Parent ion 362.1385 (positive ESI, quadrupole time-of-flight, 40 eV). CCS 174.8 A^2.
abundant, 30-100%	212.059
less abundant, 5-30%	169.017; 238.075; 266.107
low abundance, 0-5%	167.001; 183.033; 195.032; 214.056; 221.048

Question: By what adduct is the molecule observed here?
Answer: [M+H]+
Question: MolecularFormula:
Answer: C17H20ClN5O2
Question: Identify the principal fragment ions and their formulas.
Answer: 266.107 C13H17ClN3O+, 238.075 C11H13ClN3O+, 212.059 C9H11ClN3O+, 169.017 C7H6ClN2O+
Question: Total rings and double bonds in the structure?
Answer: 10
Question: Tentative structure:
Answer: CN(C)C(=O)c1cnc(N2CCC(Oc3cnccn3)CC2)c(Cl)c1
